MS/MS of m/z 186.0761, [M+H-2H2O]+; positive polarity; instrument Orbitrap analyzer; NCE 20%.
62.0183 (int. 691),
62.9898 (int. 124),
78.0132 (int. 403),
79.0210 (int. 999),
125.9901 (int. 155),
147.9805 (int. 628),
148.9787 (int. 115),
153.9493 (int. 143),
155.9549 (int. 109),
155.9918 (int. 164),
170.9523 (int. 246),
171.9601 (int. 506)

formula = C8H15NO6
precursor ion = C8H12NO4+
class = Organooxygen compounds / Carbohydrates and carbohydrate conjugates
np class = Carbohydrates / Aminosugars and aminoglycosides / Aminosugars
smiles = CC(=O)NC1C(O)OC(CO)C(O)C1O
reported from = Homo sapiens, Escherichia coli and others
